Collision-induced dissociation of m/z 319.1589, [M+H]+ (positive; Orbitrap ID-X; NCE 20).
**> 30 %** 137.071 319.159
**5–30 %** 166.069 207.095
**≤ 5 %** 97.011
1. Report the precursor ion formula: C16H23N4OS+
2. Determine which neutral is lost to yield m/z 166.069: C7H11N3O
3. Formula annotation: C16H22N4OS
4. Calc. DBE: 8
5. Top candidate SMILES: Cc1nn(C)c(C)c1C(=O)NC1CCN(Cc2ccsc2)C1
